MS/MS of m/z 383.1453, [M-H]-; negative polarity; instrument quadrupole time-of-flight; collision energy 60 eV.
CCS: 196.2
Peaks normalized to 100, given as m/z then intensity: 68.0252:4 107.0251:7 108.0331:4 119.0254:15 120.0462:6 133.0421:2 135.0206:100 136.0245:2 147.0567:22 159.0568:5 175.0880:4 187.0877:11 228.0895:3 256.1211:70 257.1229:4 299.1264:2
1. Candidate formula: C16H19F3N6O2
2. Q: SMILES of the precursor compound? O=C(Nc1ccc(OCC(F)(F)F)nc1)N1CCC(Cn2cncn2)CC1
